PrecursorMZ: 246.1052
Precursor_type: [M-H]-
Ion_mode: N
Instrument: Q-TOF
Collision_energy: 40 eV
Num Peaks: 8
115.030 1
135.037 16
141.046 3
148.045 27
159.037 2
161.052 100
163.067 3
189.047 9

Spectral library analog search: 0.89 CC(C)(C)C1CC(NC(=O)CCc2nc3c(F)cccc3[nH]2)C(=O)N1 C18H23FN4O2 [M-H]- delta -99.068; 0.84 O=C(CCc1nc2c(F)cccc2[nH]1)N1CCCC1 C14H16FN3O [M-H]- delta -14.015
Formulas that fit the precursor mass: C5H16ClF2N7 (+0.4 ppm), C13H14FN3O (+1.6 ppm), C8H14F5N3 (+6.8 ppm), C6H11F2N9 (+7.8 ppm), C8H17N5O2S (+8.8 ppm); 12 CHNOPSFCl formulas within 10 ppm
Which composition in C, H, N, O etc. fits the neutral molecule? C13H14FN3O
What's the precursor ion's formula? C13H13FN3O-
Compute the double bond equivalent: 8
Please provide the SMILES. O=C(CCc1nc2c(F)cccc2[nH]1)NC1CC1
Which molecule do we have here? N-cyclopropyl-3-(4-fluoro-1H-1,3-benzodiazol-2-yl)propanamide
